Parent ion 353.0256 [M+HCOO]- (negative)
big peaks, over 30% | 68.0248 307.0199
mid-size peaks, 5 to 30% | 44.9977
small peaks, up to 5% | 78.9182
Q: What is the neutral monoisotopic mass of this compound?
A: 308.0273
Q: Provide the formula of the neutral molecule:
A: C12H13BrN4O
Q: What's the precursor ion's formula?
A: C13H14BrN4O3-
Q: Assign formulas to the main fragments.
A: 307.0199 C12H12BrN4O-, 68.0248 C2H2N3-
Q: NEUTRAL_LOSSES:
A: CH2O2 (formic acid from the adduct) to 307.0199
Q: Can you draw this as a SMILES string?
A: CC(CNC(=O)c1cccc(Br)c1)n1cncn1
Q: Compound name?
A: 3-Bromo-N-(2-[1,2,4]triazol-1-yl-propyl)-benzamide
Q: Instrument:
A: Orbitrap ID-X
Q: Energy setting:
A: stepped or merged NCE 15/20/60
